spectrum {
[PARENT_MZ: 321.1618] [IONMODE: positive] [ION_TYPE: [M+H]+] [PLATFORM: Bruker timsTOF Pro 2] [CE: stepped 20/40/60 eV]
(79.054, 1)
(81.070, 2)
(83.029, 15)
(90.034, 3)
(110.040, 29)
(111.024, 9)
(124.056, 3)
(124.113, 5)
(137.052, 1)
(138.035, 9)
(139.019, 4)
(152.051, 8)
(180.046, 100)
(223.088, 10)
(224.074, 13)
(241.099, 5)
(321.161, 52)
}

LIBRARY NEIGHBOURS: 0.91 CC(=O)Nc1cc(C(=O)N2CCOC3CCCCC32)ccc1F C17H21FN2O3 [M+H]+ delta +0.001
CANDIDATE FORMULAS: C17H21FN2O3 (+2.8 ppm), C13H25F4O2P (+5.3 ppm), C12H19F3N6O (-8.5 ppm); 36 CHNOPSFCl formulas within 10 ppm
FORMULA: C17H21FN2O3
PRECURSOR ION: C17H22FN2O3+
FRAGMENTS: 241.099 C11H14FN2O3+, 224.074 C11H11FNO3+, 223.088 C11H12FN2O2+, 180.046 C9H7FNO2+, 152.051 C8H7FNO+, 138.035 C7H5FNO+, 124.113 C8H14N+, 110.040 C6H5FN+
RDBE: 8
SMILES: CC(=O)Nc1ccc(F)c(C(=O)N2CCOC3CCCCC32)c1
